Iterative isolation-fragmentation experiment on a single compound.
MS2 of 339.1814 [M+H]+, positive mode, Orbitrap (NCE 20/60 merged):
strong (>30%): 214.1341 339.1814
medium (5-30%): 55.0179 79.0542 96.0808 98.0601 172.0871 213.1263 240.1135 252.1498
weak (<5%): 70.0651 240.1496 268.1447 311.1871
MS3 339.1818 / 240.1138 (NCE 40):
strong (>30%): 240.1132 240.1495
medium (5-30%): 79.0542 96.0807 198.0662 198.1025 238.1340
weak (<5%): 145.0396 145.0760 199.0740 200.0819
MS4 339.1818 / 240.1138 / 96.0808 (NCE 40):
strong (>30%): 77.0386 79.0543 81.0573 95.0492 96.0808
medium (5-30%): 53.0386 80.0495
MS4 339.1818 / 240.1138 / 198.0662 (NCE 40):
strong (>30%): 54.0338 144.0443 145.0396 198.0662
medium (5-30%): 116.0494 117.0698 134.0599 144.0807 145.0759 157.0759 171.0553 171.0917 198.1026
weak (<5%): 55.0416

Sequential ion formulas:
C19H23N4O2+, minus C5H9NO gives C14H14N3O+, minus C3H6 gives C11H8N3O+
Q: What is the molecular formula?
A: C19H22N4O2
Q: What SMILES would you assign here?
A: O=C1CCCC(C(=O)Nc2ccc(-c3ncc4n3CCCC4)cc2)N1
